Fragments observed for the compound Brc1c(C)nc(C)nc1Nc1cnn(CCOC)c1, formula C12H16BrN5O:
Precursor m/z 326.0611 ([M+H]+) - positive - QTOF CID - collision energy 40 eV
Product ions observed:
medium: 147.0798	161.0828	186.9872	187.0970	226.9940	241.0089	294.0357. strong: 148.0767	189.0984	206.1167	213.9980	267.0216	268.0195	280.0196	285.0352	326.0616.
